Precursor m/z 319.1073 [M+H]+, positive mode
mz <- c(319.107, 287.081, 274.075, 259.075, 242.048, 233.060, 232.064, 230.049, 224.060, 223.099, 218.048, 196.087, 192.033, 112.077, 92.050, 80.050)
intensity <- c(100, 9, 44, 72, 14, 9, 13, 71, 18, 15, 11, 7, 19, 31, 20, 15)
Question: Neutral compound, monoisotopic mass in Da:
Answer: 318.0996
Question: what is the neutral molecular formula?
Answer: C14H15ClN6O
Question: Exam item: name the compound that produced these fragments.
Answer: 5-chloro-2-[(3S,4S)-3-methoxy-4-(1H-1,2,3-triazol-4-yl)pyrrolidin-1-yl]-4-methylpyridine-3-carbonitrile
Question: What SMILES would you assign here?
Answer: COC1CN(c2ncc(Cl)c(C)c2C#N)CC1c1c[nH]nn1
Question: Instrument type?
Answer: Bruker timsTOF Pro 2
Question: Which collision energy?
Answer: 20 eV
Question: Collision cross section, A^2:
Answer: 170.0
